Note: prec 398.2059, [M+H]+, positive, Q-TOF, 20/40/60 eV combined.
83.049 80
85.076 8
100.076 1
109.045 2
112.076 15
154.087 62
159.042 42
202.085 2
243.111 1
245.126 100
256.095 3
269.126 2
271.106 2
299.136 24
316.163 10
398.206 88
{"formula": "C20H26F3N3O2", "fragments": "316.163 C15H21F3N3O+; 299.136 C15H18F3N2O+; 245.126 C12H16F3N2+; 159.042 C8H6F3+; 154.087 C8H12NO2+; 112.076 C6H10NO+; 85.076 C4H9N2+; 83.049 C5H7O+", "groups": "amide; tertiary amine; benzene ring; piperazine; trifluoromethyl", "smiles": "CC1CC1C(=O)NCCC(=O)N1CCN(Cc2ccc(C(F)(F)F)cc2)CC1"}
